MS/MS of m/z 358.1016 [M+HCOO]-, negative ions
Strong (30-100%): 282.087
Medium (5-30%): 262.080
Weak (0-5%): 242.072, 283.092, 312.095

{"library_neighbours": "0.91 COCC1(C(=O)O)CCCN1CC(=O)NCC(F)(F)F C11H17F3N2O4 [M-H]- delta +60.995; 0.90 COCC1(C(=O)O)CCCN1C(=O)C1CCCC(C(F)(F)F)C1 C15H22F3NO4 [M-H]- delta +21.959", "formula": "C14H14F3N3O2", "fragments": "282.087 C13H11F3N3O-; 262.080 C13H10F2N3O-; 242.072 C13H9FN3O-", "rdbe": "8", "smiles": "Cn1cc(C(=O)NC(CO)c2ccccc2C(F)(F)F)cn1", "name": "N-{2-hydroxy-1-[2-(trifluoromethyl)phenyl]ethyl}-1-methyl-1H-pyrazole-4-carboxamide", "instrument": "Bruker timsTOF Pro 2", "collision_energy": "20 eV", "ccs": "176.1"}
